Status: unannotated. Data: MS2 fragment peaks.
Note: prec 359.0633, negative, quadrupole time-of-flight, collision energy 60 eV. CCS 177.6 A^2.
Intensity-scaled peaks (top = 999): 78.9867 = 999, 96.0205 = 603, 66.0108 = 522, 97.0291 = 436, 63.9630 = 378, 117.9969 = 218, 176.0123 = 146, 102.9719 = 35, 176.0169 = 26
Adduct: [M-H]-. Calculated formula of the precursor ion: C13H13F2N4O4S-. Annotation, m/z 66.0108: C2N3-. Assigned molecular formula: C13H14F2N4O4S. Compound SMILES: CS(=O)(=O)Cc1noc(NC(=O)NCCc2cc(F)ccc2F)n1.
